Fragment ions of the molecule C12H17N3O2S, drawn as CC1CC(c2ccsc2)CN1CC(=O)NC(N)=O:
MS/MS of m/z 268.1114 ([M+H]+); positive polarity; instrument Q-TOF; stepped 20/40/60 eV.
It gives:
peak_list = [(97.0110, 41, "C5H5S+"), (111.0267, 26, "C6H7S+"), (117.0703, 11), (151.0579, 27, "C9H11S+"), (180.0846, 100, "C10H14NS+"), (225.1061, 62, "C11H17N2OS+"), (251.0856, 73, "C12H15N2O2S+"), (268.1114, 16, "C12H18N3O2S+")]
CCS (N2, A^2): 161.3
